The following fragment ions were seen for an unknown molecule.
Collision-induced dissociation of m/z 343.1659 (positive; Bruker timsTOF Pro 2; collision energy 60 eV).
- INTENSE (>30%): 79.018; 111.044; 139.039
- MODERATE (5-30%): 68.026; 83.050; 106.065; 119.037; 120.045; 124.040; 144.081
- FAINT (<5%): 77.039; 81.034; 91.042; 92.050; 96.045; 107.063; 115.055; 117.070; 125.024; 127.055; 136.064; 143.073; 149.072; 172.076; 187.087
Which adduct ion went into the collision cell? [M+H]+. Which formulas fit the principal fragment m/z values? 139.039 C7H7O3+; 111.044 C6H7O2+; 106.065 C7H8N+; 83.050 C5H7O+; 79.018 C5H3O+. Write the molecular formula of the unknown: C19H22N2O4. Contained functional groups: ester; amide; methoxy; aniline nitrogen; benzene ring; furan. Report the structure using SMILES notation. COC(=O)c1ccc(CNc2ccc(C(=O)NC3CCCC3)cc2)o1. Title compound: methyl 5-({[4-(cyclopentylcarbamoyl)phenyl]amino}methyl)furan-2-carboxylate.
